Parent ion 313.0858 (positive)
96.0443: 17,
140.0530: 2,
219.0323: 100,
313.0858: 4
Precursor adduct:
[M+H]+
Neutral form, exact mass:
312.0778
Candidate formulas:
C13H14ClFN4O2 (-1.3 ppm), C9H12F4N6S (+1.6 ppm), C16H13ClN4O (+2.4 ppm), C15H13N4O2P (+2.9 ppm), C8H17ClF4N4S (-4.3 ppm); 36 CHNOPSFCl formulas within 5 ppm
Candidate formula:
C16H13ClN4O
What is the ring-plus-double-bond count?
12
What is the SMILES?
Cn1cc(C(=O)Nc2ccncc2)c(-c2ccccc2Cl)n1
Instrument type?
Orbitrap ID-X
Energy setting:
30% (normalized)
